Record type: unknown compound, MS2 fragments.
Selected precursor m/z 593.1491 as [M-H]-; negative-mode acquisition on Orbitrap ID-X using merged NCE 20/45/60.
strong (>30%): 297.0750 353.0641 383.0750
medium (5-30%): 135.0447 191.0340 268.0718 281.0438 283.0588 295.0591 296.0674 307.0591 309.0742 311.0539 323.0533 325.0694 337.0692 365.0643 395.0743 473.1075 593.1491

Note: [M-H]- assumed; M = 593.1491 + 1.0073 = 594.1564 Da.
Mass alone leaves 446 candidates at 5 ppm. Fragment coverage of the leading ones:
C33H19FN8O3 -0.1 ppm, 100%
C25H20F6N8O3 +0.2 ppm, 100%
C27H30O15 -3.5 ppm, 100%
Tie-break: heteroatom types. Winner C27H30O15 (-3.5 ppm, RDBE 13); runner-up C33H19FN8O3 needs more element kinds.
Assign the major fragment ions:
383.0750 C20H15O8-, loss of C7H14O7
365.0643 C20H13O7-, loss of C7H16O8
353.0641 C19H13O7-, loss of C8H16O8
325.0694 C18H13O6-, loss of C9H16O9
297.0750 C17H13O5-, loss of C10H16O10
296.0674 C17H12O5-, loss of C10H17O10
295.0591 C17H11O5-, loss of C10H18O10
Natural-product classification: Shikimates and Phenylpropanoids / Isoflavonoids
We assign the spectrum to Paniculatin, formula C27H30O15, SMILES O=c1c(-c2ccc(O)cc2)coc2c(C3OC(CO)C(O)C(O)C3O)c(O)c(C3OC(CO)C(O)C(O)C3O)c(O)c12.
